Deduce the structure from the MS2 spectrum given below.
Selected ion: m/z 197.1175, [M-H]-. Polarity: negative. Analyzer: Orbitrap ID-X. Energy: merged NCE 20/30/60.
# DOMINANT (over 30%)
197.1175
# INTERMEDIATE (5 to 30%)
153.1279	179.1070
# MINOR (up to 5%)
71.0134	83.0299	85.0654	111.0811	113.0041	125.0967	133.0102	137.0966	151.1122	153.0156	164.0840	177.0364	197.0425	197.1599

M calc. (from [M-H]-): 197.1175 + 1.0073 = 198.1248 Da
Searching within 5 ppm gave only C11H18O3 (-4.1 ppm, RDBE 3), so the assignment is unambiguous.
Formulas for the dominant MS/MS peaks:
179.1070 C11H15O2-, loss of water (H2O)
153.1279 C10H17O-, loss of carbon dioxide (CO2)
151.1122 C10H15O-, loss of formic acid (or H2O + CO) (CH2O2)
Possible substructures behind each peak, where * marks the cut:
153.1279 *C1CC(O)(C2CCCCC2)C1
151.1122 *C1CC(O)(C2CCCCC2)C1
Output: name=3-cyclohexyl-3-hydroxycyclobutane-1-carboxylic acid; formula=C11H18O3; smiles=O=C(O)C1CC(O)(C2CCCCC2)C1
